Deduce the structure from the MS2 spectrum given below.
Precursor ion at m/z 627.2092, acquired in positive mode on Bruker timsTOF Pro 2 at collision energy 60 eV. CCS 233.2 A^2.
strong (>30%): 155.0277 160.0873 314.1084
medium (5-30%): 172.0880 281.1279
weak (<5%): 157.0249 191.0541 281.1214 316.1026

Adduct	[2M+H]+
Neutral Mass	313.0997
Formula	C15H15N5OS
Rdbe	11
Groups	thioether; benzene ring; pyrimidine
Smiles	c1cccc(-c2nnc(SCc3nc(C)cc(O)n3)n2C)c1
